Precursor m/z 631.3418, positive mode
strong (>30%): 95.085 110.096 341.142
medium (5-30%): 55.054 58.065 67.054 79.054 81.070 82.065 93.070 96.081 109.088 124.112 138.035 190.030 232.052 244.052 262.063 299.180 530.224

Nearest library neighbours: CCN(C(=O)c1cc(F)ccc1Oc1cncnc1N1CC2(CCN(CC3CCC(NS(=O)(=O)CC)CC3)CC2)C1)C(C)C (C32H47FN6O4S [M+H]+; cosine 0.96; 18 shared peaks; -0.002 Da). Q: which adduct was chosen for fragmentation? [M+H]+. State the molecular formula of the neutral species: C32H47FN6O4S. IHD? 12. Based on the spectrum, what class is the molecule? Organooxygen compounds / Ethers. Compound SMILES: C1CC(NS(C)(=O)=O)CCC1CN1CCC2(CC1)CN(c1ncncc1Oc1ccc(F)cc1C(=O)N(C(C)C)C(C)C)C2. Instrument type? Orbitrap ID-X. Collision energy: NCE 60.
